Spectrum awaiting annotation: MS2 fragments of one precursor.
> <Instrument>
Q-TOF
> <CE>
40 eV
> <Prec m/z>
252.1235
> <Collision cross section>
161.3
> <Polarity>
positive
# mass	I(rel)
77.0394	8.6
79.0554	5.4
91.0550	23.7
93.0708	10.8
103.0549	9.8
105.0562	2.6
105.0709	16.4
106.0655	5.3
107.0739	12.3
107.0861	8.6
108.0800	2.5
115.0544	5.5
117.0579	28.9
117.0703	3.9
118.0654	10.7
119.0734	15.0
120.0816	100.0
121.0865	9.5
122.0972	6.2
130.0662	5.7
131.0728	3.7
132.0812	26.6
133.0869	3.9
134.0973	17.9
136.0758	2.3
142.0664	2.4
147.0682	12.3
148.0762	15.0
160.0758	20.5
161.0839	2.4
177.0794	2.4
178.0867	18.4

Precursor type [M+H]+; M(neutral) = 252.1235 - 1.0073 = 251.1162 Da.
Candidate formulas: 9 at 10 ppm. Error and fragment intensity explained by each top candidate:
C13H17NO4 +1.9 ppm, 98%
C14H13N5 -3.5 ppm, 91%
C11H14FN5O -8.0 ppm, 96%
Consensus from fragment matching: C13H17NO4 (+1.9 ppm error, RDBE 6).
What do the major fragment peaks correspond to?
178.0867 C10H12NO2+, loss of C3H6O2
160.0758 C10H10NO+, loss of C3H8O3
134.0973 C9H12N+, loss of C4H6O4
132.0812 C9H10N+, loss of C4H8O4
120.0816 C8H10N+, loss of C5H8O4
117.0579 C8H7N+, loss of C5H11O4
91.0550 C7H7+, loss of C6H11NO4
Conclusion: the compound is CCOCC(=O)Nc1cc(C(=O)O)c(C)cc1C, formula C13H17NO4.
